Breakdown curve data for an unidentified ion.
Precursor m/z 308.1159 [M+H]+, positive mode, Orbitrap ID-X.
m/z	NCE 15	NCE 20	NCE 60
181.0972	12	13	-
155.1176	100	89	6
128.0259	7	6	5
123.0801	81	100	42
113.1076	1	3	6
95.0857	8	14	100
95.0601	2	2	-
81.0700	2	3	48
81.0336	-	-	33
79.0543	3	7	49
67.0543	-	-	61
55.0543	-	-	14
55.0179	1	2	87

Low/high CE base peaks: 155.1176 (C8H15N2O+) / 95.0857 (C7H11+).
Peak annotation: 181.0972 C9H13N2O2+, 155.1176 C8H15N2O+, 123.0801 C8H11O+, 95.0857 C7H11+, 81.0700 C6H9+, 81.0336 C5H5O+, 79.0543 C6H7+, 67.0543 C5H7+. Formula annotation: C15H18ClN3O2. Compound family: N-phenylureas. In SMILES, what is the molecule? c1(NC(=O)NNC(=O)C2C3CCCCC32)ccc(Cl)cc1. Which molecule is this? 2-(bicyclo[4.1.0]hept-7-ylcarbonyl)-N-(4-chlorophenyl)hydrazinecarboxamide.
